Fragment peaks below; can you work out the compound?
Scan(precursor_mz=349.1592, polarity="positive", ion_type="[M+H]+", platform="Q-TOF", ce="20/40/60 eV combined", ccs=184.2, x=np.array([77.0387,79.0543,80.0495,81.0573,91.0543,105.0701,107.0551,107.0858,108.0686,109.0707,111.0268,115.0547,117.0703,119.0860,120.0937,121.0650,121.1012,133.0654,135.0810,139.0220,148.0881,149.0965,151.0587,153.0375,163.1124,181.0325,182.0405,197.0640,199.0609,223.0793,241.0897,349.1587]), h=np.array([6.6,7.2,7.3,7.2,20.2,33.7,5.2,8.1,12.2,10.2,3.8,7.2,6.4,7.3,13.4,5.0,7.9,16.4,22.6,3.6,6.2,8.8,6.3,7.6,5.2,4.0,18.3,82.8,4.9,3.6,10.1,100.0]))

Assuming [M+H]+, what neutral mass results? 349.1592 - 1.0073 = 348.1519 Da.
Against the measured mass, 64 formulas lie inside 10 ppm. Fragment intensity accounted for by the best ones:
C11H24N8OS2 +1.4 ppm, 94%
C16H18F2N6O +2.6 ppm, 93%
C18H24N2O3S +3.3 ppm, 95%
C10H20N8O6 +3.9 ppm, 91%
C13H25ClN6OS +5.8 ppm, 93%
The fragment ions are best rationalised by C18H24N2O3S (delta +3.3 ppm, RDBE 8).
Fragment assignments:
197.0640 C10H13O2S+, loss of C8H12N2O
182.0405 C9H10O2S+, loss of C9H15N2O
135.0810 C9H11O+, loss of C9H14N2O2S
105.0701 C8H9+, loss of C10H16N2O3S
91.0543 C7H7+, loss of C11H18N2O3S; benzyl/tropylium
Confirmed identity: 2-ethoxy-4-methyl-N-(6-methylpyridin-2-yl)-5-(propan-2-yl)benzene-1-sulfonamide, C18H24N2O3S, CCOc1cc(C)c(C(C)C)cc1S(=O)(=O)Nc1cccc(C)n1
